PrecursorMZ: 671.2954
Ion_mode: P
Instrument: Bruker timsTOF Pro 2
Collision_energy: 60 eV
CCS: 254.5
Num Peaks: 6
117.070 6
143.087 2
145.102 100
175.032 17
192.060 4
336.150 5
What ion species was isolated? [2M+H]+
What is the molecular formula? C17H19F2N3O2
Key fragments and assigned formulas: 117.070 C9H9+
Annotation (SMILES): Cn1nc(C(=O)NCC2CCCc3ccccc32)cc1OC(F)F
